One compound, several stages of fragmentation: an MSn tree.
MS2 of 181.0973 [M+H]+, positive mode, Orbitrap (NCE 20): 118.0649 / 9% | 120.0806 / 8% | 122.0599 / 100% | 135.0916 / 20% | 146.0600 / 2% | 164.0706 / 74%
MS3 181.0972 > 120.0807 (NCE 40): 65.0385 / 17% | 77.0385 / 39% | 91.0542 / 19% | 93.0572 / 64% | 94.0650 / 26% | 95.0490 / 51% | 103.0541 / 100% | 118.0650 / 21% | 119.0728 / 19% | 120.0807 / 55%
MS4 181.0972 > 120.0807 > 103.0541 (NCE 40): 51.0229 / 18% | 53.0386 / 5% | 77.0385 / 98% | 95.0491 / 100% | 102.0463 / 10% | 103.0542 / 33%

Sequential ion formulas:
C9H13N2O2+ -(CH3NO2)-> C8H10N+ -(H3N)-> C8H7+
formula	C9H12N2O2
class	Amino acids, peptides, and analogues
smiles	c1(N)ccc(CC(N)C(=O)O)cc1
name	4-Amino-L-Phenylalanine
reported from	Vigna vexillata, Streptomyces venezuelae and 5 more
